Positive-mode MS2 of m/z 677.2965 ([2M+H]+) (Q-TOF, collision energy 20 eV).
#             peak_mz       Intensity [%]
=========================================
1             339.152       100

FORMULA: C17H20F2N2O3
PRECURSOR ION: C34H41F4N4O6+
